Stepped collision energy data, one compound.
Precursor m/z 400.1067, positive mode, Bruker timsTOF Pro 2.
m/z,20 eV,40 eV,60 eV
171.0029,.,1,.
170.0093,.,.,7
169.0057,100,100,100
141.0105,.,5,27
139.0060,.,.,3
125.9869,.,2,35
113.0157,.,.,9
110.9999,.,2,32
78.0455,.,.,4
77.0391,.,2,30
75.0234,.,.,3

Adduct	[M+H]+
Formula	C20H18ClN3O4
Smiles	COc1ccc(C(=O)N2CCOCC2c2nc(-c3ccccc3)no2)cc1Cl
